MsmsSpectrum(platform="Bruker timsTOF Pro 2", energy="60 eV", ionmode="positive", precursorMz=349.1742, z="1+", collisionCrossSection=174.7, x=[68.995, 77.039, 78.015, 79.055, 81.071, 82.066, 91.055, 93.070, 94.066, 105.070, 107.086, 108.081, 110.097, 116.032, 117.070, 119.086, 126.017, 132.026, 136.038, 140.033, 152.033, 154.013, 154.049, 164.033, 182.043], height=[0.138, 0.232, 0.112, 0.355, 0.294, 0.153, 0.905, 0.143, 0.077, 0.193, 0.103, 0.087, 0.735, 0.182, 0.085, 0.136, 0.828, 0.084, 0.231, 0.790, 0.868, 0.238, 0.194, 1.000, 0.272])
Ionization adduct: [M+H]+. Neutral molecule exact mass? 348.1661. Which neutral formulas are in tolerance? C18H27ClF2O2 (+0.5 ppm), C16H23F3N2O3 (+2.4 ppm), C11H26F2N4O4S (+7.6 ppm), C14H23ClF2N6 (+8.2 ppm); 56 CHNOPSFCl formulas within 10 ppm. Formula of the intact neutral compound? C16H23F3N2O3. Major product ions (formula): 164.033 C6H5F3NO+, 152.033 C5H5F3NO+, 140.033 C4H5F3NO+, 126.017 C3H3F3NO+, 110.097 C7H12N+. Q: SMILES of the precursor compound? C1CC(C2OCCC2NC(=O)C(F)(F)F)CCN1C(=O)CC1CC1.
